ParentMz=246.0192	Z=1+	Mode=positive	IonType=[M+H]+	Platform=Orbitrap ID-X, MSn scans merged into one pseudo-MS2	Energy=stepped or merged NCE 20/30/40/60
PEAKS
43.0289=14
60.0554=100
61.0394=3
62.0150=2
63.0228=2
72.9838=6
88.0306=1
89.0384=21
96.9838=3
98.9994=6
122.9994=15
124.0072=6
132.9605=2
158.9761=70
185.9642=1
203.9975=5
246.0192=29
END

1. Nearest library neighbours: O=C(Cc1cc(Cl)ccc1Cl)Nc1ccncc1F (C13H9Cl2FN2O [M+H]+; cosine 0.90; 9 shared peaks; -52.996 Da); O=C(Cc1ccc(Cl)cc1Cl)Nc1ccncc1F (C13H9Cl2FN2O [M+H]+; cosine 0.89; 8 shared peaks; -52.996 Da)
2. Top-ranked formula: C9H9Cl2N3O
3. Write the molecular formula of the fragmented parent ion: C9H10Cl2N3O+
4. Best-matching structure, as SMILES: NC(N)=NC(=O)Cc1c(Cl)cccc1Cl
5. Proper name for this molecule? guanfacine
